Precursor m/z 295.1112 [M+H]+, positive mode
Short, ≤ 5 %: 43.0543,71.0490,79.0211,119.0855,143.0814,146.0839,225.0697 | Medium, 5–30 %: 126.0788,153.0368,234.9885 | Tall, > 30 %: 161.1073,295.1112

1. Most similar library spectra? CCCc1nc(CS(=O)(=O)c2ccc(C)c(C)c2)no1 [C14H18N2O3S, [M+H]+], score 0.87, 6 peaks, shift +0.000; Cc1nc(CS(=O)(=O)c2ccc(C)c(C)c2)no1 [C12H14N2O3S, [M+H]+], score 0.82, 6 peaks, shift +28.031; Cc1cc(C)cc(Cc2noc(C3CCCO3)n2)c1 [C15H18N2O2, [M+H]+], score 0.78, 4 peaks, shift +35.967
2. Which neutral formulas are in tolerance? C14H18N2O3S (+0.4 ppm), C13H20ClFO4 (+1.7 ppm), C9H19ClN6OS (+3.3 ppm), C11H16F2N2O5 (+4.1 ppm); 17 CHNOPSFCl formulas within 5 ppm
3. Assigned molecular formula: C14H18N2O3S
4. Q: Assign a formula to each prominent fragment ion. 225.0697 C10H13N2O2S+; 153.0368 C8H9OS+; 126.0788 C6H10N2O+
5. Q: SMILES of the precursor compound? Cc1ccc(S(=O)(=O)Cc2noc(C(C)C)n2)cc1C
6. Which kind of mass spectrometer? Orbitrap ID-X
7. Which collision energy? NCE 20%
